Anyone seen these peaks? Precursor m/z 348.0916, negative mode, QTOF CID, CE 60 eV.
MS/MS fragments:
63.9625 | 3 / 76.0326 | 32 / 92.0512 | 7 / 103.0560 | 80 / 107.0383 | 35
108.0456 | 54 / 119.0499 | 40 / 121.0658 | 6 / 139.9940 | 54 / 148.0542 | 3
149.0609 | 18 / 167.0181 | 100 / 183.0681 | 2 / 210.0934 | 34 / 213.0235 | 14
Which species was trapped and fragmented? [M-H]-
What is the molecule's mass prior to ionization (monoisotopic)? 349.0984
Formula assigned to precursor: C17H18NO5S-
Peak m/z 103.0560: C8H7-
Name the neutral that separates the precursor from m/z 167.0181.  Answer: C9H11NO3
What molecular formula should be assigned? C17H19NO5S
Functional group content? carboxylic acid; aniline nitrogen; sulfonamide; benzene ring
Q: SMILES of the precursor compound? CCOc1ccccc1NS(=O)(=O)c1ccc(CCC(=O)O)cc1
